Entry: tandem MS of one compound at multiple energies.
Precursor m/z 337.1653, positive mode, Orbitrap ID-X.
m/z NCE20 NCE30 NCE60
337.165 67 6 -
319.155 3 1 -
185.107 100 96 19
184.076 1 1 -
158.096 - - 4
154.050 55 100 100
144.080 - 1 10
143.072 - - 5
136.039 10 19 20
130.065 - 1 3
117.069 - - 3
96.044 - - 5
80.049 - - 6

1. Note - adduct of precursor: [M+H]+
2. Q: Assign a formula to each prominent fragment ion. 185.107 C12H13N2+, 136.039 C7H6NO2+
3. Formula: C19H20N4O2
4. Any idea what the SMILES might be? Cn1cc(-c2ccc(CCNC(=O)c3cccn(C)c3=O)cc2)cn1
